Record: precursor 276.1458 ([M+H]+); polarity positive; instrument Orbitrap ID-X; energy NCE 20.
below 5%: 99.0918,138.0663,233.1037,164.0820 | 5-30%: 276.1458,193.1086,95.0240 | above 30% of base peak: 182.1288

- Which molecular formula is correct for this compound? C13H17N5O2
- Elucidated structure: Cc1cc(CN2CCN(C(=O)c3cn[nH]c3)CC2)no1
